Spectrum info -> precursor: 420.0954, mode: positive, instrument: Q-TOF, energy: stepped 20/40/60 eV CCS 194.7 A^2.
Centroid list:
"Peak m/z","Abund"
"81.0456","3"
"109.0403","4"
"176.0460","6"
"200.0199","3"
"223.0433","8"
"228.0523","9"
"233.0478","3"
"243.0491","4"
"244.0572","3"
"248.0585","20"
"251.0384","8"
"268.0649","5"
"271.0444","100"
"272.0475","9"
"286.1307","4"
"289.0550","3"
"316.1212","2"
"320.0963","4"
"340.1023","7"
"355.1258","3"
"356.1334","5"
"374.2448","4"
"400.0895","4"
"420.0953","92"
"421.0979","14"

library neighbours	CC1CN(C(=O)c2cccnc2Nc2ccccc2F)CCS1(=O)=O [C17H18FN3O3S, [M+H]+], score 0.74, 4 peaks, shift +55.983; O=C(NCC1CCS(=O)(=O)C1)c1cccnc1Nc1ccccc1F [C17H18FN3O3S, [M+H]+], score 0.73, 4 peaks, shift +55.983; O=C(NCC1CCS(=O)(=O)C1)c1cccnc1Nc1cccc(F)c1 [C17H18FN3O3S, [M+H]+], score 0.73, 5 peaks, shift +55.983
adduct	[M+H]+
candidate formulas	C15H16F3N5O4S (+1.5 ppm), C26H14FN3S (-2.7 ppm), C11H19F2N5O8S (-9.8 ppm); 235 CHNOPSFCl formulas within 10 ppm
formula	C15H16F3N5O4S
precursor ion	C15H17F3N5O4S+
neutral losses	FH (hydrogen fluoride) to 400.0895; O2S (sulfur dioxide) to 356.1334
groups	amide; sulfone; methoxy; pyrazole; trifluoromethyl
smiles	COc1ccc(-n2ncc(C(=O)NC3CS(=O)(=O)C3(C)C)c2C(F)(F)F)nn1
